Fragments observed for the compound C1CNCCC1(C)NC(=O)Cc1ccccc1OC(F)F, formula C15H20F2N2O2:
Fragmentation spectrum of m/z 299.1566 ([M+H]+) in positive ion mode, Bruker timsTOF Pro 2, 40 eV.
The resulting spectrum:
m/e	rel. int.	Annotation
79.056	0.04
81.071	0.02	C6H9+
91.055	0.04
98.098	1.00	C6H12N+
106.066	0.03
107.050	0.11
109.046	0.06
119.050	0.08
134.061	0.05
135.045	0.61	C8H7O2+
157.047	0.04	C8H7F2O+
182.062	0.03	C9H9FNO2+
